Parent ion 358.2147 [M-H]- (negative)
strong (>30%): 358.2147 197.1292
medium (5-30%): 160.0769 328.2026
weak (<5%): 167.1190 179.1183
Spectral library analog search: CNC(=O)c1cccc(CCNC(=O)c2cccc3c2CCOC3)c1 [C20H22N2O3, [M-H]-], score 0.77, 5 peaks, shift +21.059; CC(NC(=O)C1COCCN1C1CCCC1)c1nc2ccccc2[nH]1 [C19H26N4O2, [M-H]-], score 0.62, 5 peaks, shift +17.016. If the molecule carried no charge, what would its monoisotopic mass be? 359.2209. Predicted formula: C20H29N3O3. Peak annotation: 328.2026 C19H26N3O2-; 197.1292 C10H17N2O2-; 179.1183 C10H15N2O-; 167.1190 C9H15N2O-; 160.0769 C10H10NO-. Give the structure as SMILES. CNC(=O)c1cccc(CCNC(=O)C2COCCN2C2CCCC2)c1. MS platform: Bruker timsTOF Pro 2. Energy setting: 20 eV. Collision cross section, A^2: 180.8.
